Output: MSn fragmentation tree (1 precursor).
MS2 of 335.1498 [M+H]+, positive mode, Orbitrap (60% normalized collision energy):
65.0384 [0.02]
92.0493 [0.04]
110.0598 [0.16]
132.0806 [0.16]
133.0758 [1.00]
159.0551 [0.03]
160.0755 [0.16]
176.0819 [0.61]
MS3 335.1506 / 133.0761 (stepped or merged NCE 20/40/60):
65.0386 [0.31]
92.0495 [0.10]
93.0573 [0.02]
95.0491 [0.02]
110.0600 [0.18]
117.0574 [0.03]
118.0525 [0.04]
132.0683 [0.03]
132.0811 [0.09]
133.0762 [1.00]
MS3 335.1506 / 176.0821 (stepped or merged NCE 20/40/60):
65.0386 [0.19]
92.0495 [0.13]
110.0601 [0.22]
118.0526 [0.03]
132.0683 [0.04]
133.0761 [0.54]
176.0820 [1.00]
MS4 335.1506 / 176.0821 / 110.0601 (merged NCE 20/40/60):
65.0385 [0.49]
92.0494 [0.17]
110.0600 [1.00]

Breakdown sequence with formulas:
C19H19N4O2+, minus C11H10N2O2 gives C8H9N2+
C19H19N4O2+, minus C10H9NO gives C9H10N3O+
Formula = C19H18N4O2
Smiles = Cc1ccc2ncc(C(=O)NC(C)c3ccc4c(c3)CC(=O)N4)n2c1
